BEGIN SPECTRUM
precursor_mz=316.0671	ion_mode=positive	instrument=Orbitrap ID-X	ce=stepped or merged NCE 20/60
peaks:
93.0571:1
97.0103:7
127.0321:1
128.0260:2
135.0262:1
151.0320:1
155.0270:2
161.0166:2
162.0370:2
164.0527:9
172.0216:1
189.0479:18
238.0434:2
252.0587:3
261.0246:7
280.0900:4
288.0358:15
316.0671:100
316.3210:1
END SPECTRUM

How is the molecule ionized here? [M+H]+. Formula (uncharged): C16H14ClN3S. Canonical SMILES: c12ncnc(Nc3cccc(Cl)c3)c1c1c(s2)CCCC1.
